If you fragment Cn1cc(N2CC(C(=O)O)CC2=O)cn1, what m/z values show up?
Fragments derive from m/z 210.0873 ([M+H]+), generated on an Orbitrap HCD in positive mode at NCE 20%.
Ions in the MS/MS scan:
83.060,2.9[C4H7N2+]  110.071,19.7[C5H8N3+]  164.082,6.0[C8H10N3O+]  210.087,100.0[C9H12N3O3+]
